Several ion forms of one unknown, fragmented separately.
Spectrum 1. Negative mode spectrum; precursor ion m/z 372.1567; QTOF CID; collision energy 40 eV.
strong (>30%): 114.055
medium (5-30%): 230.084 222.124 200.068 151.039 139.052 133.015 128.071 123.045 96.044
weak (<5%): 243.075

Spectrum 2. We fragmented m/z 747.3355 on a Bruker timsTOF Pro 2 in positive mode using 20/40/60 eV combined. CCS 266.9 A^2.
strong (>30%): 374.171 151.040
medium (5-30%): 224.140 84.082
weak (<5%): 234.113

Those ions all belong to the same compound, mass 373.1640 from 372.1567 as [M-H]-; 373.1641 from 747.3355 as [2M+H]+.
Formula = C19H23N3O5
Fragments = from the [M-H]- precursor, 222.124 C11H16N3O2-, 151.039 C8H7O3-, 139.052 C6H7N2O2-, 123.045 C7H7O2-, 96.044 C5H6NO-
Name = 5-methoxy-2-(2-{5-[(2R)-oxolan-2-yl]-1,3,4-oxadiazol-2-yl}piperidine-1-carbonyl)phenol
Smiles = c1(O)cc(OC)ccc1C(=O)N1CCCCC1c1nnc(C2CCCO2)o1
